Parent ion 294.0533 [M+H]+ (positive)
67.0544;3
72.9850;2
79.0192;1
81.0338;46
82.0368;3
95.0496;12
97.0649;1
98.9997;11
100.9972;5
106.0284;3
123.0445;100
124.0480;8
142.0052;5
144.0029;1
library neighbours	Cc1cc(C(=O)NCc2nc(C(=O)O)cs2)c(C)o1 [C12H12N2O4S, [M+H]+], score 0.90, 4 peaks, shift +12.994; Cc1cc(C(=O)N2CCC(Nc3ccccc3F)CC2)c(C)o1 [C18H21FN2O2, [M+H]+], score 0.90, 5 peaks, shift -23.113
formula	C14H12ClNO4
fragments	123.0445 C7H7O2+, 95.0496 C6H7O+, 81.0338 C5H5O+
name	2-chloro-4-(2,5-dimethylfuran-3-amido)benzoic acid
smiles	Cc1cc(C(=O)Nc2ccc(C(=O)O)c(Cl)c2)c(C)o1
instrument	Bruker timsTOF Pro 2
collision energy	60 eV
ccs	169.9
